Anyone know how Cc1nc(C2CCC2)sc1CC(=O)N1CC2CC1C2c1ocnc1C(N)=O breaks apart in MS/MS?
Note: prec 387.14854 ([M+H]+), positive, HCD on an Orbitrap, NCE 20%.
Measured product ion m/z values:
INTENSE (> 30 %): m/z 151.05023 [C7H7N2O2+]	194.06367 [C10H12NOS+]	194.09250 [C9H12N3O2+]	387.14877 [C19H23N4O3S+]
MODERATE (5–30 %): m/z 166.06868 [C9H12NS+]
FAINT (≤ 5 %): m/z 177.06606 [C9H9N2O2+]
